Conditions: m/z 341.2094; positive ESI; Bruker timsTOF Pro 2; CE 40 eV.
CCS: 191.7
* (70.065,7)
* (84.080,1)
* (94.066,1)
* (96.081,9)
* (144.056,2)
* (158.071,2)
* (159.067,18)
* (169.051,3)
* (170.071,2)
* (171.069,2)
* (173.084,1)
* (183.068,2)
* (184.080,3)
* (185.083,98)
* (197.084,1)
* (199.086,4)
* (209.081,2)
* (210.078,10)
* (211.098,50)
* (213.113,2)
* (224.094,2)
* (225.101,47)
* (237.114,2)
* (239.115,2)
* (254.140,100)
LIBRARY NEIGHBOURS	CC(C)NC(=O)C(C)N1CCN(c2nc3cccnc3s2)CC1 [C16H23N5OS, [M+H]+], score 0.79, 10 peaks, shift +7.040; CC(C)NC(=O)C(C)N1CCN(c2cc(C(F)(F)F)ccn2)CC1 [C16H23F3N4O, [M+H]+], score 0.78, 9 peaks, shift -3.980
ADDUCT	[M+H]+
FORMULA	C18H24N6O
GROUPS	amide, tertiary amine, nitrile, pyridine, piperazine, imidazole
SMILES	CC(C)NC(=O)C(C)N1CCN(c2nc3ccccn3c2C#N)CC1
NAME	2-(4-{3-cyanoimidazo[1,2-a]pyridin-2-yl}piperazin-1-yl)-N-(propan-2-yl)propanamide
